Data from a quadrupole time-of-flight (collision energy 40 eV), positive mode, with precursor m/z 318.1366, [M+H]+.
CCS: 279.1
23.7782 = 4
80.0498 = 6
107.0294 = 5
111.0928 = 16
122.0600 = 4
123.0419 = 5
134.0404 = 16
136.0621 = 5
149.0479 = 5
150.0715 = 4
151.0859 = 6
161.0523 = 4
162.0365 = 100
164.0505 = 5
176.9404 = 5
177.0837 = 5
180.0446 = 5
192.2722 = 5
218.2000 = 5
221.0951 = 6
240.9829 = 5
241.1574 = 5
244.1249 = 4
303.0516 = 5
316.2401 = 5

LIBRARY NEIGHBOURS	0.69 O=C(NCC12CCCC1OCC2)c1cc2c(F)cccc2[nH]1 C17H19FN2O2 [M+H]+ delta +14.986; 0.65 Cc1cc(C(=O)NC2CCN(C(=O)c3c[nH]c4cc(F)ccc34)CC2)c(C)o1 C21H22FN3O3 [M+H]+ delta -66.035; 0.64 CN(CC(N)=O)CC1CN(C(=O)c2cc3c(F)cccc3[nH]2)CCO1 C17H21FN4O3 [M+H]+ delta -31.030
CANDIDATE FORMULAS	C17H20ClN3O (-0.5 ppm), C7H18ClF2N9O (+0.7 ppm), C15H16FN5O2 (+1.6 ppm), C12H20ClF4N3 (+3.6 ppm); 43 CHNOPSFCl formulas within 10 ppm
FORMULA	C15H16FN5O2
FRAGMENTS	136.0621 C5H6N5+; 111.0928 C6H11N2+; 80.0498 C5H6N+
SMILES	CC1(C)C(=O)NCCN1C(=O)c1cn(-c2ccc(F)cc2)nn1
